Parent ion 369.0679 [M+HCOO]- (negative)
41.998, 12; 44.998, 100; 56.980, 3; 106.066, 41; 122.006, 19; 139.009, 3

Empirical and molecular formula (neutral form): C15H17ClN2O2S. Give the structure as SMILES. COC(CNC(=O)Nc1ccccc1C)c1ccc(Cl)s1. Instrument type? Orbitrap ID-X. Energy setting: NCE 60%.
